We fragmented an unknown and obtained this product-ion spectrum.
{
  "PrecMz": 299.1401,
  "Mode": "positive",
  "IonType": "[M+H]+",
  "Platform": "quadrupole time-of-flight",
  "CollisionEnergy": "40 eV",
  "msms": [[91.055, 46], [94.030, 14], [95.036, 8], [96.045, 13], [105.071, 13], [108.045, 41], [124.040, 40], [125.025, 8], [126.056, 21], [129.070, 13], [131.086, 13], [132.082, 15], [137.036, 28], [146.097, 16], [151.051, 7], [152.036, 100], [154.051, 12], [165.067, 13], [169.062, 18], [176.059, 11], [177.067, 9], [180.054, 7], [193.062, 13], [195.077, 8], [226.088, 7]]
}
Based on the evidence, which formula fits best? C17H18N2O3
Can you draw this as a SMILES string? c1[nH]c(=O)cc(OC)c1C(=O)NC1(C)CC1c1ccccc1
Annotated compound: 4-methoxy-N-[(1R,2S)-1-methyl-2-phenylcyclopropyl]-6-oxo-1,6-dihydropyridine-3-carboxamide
